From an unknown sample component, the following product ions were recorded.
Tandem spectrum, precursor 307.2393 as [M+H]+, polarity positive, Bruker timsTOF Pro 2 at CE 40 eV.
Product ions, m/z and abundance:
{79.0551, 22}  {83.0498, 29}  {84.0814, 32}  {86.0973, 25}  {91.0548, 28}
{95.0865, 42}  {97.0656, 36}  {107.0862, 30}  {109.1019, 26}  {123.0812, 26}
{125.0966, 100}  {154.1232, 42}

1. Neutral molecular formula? C18H30N2O2
2. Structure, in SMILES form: CC1(C)C(NCC(=O)NCCC2=CCCCC2)C2CCOC21
3. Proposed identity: N-[2-(cyclohex-1-en-1-yl)ethyl]-2-({7,7-dimethyl-2-oxabicyclo[3.2.0]heptan-6-yl}amino)acetamide
